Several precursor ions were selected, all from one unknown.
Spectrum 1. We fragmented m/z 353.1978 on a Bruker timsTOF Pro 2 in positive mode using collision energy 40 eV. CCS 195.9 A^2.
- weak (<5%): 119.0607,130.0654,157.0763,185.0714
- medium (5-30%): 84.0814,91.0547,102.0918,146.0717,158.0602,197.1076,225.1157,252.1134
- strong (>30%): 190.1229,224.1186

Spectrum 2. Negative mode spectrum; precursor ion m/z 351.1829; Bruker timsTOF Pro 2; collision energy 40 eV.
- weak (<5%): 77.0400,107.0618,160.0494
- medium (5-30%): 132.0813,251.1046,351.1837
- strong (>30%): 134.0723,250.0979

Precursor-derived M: 352.1905 from 353.1978 as [M+H]+, 352.1902 from 351.1829 as [M-H]-.
Question: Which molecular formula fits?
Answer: C20H24N4O2
Question: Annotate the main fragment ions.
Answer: from the [M+H]+ precursor, 225.1157 C13H13N4+, 224.1186 C14H14N3+, 197.1076 C13H13N2+, 190.1229 C12H16NO+, 91.0547 C7H7+
Question: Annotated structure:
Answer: O=C(Nc1cnc(C2CC2)nc1)C(c1ccccc1)N1CCC(O)CC1
Question: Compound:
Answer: N-(2-cyclopropylpyrimidin-5-yl)-2-(4-hydroxypiperidin-1-yl)-2-phenylacetamide
